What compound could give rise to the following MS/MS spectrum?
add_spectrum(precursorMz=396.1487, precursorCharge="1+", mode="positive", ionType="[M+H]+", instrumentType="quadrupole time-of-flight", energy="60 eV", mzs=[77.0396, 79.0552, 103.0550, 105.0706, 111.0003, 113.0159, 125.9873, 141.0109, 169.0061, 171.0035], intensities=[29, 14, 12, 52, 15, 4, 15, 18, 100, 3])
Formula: C22H22ClN3O2
Suggested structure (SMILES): COc1ccc(C(=O)N2CCc3c(ncn3CCc3ccccc3)C2)cc1Cl
